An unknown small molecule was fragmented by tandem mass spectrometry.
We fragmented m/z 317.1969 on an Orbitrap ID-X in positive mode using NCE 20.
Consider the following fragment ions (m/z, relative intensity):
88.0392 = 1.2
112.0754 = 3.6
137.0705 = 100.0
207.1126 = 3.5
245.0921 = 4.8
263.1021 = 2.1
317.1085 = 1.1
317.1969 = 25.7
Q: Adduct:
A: [M+H]+
Q: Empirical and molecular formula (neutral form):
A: C17H24N4O2
Q: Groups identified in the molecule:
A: amide; methoxy; pyridine; pyrazole
Q: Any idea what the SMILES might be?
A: COc1c(C)cnc(CN(C)C(=O)c2c(C)nn(C)c2C)c1C
Q: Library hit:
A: N-[(4-methoxy-3,5-dimethylpyridin-2-yl)methyl]-N,1,3,5-tetramethyl-1H-pyrazole-4-carboxamide
